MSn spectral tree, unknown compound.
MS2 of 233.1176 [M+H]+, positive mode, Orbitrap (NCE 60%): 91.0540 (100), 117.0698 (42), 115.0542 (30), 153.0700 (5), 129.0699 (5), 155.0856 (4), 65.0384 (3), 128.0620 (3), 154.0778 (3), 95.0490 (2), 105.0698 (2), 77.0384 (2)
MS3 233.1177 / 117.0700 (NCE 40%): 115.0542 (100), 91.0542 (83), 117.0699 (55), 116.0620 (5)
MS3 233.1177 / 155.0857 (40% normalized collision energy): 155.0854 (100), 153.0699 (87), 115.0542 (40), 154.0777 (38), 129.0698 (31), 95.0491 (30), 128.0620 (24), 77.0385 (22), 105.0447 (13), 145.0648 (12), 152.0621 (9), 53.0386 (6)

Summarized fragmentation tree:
C14H17O3+, minus C5H8O3 gives C9H9+
C14H17O3+, minus C2H6O3 gives C12H11+
What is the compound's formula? C14H16O3. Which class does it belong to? Phenylpropanoids and polyketides / Kavalactones. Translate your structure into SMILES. COC1=CC(=O)OC(CCc2ccccc2)C1. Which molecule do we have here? Dihydrokavain.
